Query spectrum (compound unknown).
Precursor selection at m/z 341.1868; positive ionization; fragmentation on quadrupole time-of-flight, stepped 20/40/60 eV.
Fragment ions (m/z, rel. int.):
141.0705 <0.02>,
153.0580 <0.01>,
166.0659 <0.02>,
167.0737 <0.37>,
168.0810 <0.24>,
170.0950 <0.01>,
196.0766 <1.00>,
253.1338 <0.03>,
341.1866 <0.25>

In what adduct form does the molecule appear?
[M+H]+
Theoretical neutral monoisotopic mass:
340.1787
Which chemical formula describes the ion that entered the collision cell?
C20H25N2O3+
Peak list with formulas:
196.0766 C13H10NO+, 168.0810 C12H10N+, 167.0737 C12H9N+
Interpret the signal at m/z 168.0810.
C12H10N+
If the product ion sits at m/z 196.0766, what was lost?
C7H15NO2
Molecular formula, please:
C20H24N2O3
What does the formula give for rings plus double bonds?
10
What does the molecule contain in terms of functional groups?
amide, benzene ring, pyridine
SMILES:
Cc1c(C(=O)NC(C)COC2CCOC2)cccc1-c1ccccn1
